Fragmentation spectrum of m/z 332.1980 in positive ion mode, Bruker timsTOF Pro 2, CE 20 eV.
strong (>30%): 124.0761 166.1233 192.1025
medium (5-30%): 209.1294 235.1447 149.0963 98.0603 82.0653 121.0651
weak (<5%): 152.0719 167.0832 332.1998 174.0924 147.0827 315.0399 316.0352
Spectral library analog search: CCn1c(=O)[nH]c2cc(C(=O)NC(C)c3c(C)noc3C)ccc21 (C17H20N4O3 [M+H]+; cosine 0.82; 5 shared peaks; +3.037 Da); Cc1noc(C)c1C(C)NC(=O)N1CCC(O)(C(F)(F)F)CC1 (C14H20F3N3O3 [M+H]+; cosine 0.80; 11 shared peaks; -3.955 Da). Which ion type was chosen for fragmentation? [M+H]+. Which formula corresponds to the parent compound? C18H25N3O3. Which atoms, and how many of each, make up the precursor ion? C18H26N3O3+. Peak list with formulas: 235.1447 C13H19N2O2+; 209.1294 C11H17N2O2+; 192.1025 C11H14NO2+; 166.1233 C10H16NO+; 124.0761 C7H10NO+. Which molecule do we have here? 3-[1-(3,5-dimethyl-1,2-oxazol-4-yl)ethyl]-1-[3-(3-methoxyphenyl)propyl]urea. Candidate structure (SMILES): COc1cccc(CCCNC(=O)NC(C)c2c(C)noc2C)c1.
